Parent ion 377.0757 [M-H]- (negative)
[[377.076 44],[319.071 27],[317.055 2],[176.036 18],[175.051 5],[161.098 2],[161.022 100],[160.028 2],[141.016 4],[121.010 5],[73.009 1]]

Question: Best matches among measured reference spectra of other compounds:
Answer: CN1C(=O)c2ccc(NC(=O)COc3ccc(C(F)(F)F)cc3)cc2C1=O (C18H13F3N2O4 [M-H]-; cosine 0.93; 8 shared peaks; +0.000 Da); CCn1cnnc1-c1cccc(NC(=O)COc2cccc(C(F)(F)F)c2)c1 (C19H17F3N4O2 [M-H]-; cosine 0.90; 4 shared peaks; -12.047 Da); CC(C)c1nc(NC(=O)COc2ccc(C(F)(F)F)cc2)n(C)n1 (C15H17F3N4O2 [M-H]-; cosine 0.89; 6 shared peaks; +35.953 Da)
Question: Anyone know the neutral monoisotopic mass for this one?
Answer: 378.0827
Question: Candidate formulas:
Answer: C18H13F3N2O4 (+0.6 ppm), C14H22Cl2F2O5 (+4.6 ppm), C26H15ClO (+4.8 ppm), C10H23N2O9PS (-8.5 ppm); 167 CHNOPSFCl formulas within 10 ppm
Question: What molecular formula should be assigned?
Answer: C18H13F3N2O4
Question: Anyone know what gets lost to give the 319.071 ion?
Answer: F3H
Question: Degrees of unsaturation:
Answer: 12
Question: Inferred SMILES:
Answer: CN1C(=O)c2ccc(NC(=O)COc3cccc(C(F)(F)F)c3)cc2C1=O
Question: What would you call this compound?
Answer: N-(2-methyl-1,3-dioxo-2,3-dihydro-1H-isoindol-5-yl)-2-[3-(trifluoromethyl)phenoxy]acetamide
Question: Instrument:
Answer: Bruker timsTOF Pro 2
Question: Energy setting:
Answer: stepped 20/40/60 eV
Question: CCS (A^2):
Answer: 187.7
